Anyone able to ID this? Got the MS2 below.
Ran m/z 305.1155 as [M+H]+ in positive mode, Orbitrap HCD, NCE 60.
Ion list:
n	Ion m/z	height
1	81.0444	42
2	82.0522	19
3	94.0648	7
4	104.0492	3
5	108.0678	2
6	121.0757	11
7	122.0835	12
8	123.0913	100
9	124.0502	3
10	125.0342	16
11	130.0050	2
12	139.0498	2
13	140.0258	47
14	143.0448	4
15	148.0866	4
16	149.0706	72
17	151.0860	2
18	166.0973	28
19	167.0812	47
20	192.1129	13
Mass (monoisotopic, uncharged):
304.1091
Looking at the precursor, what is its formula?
C15H18ClN4O+
Key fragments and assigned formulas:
166.0973 C8H12N3O+, 149.0706 C8H9N2O+, 140.0258 C7H7ClN+, 123.0913 C7H11N2+, 81.0444 C4H5N2+
State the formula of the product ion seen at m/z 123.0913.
C7H11N2+
What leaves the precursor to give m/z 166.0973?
C7H6ClN
Molecular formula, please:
C15H17ClN4O
Rings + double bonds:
9
Please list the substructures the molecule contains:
amide, pyridine, imidazole, aryl chloride
Connectivity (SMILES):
CC(NC(=O)c1cnc2n1CCCC2)c1ccc(Cl)cn1
